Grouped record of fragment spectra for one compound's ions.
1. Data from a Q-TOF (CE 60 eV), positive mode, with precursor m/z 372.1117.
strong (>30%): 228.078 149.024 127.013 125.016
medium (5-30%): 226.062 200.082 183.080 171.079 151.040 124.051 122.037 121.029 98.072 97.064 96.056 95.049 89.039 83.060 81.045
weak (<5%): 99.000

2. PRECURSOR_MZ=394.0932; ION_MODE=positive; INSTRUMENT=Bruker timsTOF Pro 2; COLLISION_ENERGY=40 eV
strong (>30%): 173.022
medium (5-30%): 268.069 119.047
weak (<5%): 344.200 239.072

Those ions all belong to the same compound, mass 371.1044 from 372.1117 as [M+H]+; 371.1040 from 394.0932 as [M+Na]+.
formula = C19H18ClN3O3
fragments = from the [M+H]+ precursor, 228.078 C12H10N3O2+, 149.024 C8H5O3+, 125.016 C7H6Cl+, 124.051 C5H6N3O+, 121.029 C7H5O2+
smiles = COc1cc(C(=O)Nc2ccn(C)n2)ccc1OCc1ccccc1Cl
name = 4-[(2-chlorophenyl)methoxy]-3-methoxy-N-(1-methyl-1H-pyrazol-3-yl)benzamide
